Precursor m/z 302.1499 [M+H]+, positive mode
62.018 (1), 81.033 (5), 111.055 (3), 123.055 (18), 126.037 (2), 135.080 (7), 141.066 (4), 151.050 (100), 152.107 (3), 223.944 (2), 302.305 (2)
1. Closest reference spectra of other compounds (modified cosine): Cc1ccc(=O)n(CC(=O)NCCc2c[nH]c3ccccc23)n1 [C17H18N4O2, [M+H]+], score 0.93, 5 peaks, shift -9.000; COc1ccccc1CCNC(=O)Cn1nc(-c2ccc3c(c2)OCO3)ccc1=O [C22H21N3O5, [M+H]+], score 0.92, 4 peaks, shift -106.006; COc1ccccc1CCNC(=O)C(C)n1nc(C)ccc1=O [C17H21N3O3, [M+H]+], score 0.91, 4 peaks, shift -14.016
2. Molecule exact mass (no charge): 301.1426
3. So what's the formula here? C16H19N3O3
4. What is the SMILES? COc1ccc(CCNC(=O)Cn2nc(C)ccc2=O)cc1
5. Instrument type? Orbitrap ID-X
6. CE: NCE 20
